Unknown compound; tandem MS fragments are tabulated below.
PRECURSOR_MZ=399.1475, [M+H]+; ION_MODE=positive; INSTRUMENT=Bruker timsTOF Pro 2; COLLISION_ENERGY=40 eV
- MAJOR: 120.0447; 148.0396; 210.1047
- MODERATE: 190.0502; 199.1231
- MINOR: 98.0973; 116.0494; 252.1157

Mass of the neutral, [M+H]+ basis: 399.1475 - 1.0073 = 398.1402 Da
Of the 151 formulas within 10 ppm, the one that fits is C22H23ClN2O3 (+1.3 ppm, RDBE 12).
Here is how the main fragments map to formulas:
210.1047 C12H17ClN+, loss of C10H7NO3
199.1231 C13H15N2+, loss of C9H9ClO3
190.0502 C10H8NO3+, loss of C12H16ClN
148.0396 C8H6NO2+, loss of C14H18ClNO
120.0447 C7H6NO+, loss of C15H18ClNO2
Compound: CC1(c2cccc(Cl)c2)CCN(C(=O)CC2Oc3ccccc3NC2=O)CC1; Formula: C22H23ClN2O3
